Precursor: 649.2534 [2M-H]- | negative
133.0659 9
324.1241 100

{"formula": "C19H19NO4", "precursor_ion": "C38H37N2O8-", "fragments": "324.1241 C19H18NO4-; 133.0659 C9H9O-", "smiles": "O=C(O)c1cccc(CCNC(=O)C2CCOc3ccccc32)c1", "instrument": "Bruker timsTOF Pro 2", "collision_energy": "stepped 20/40/60 eV", "ccs": "250.5"}
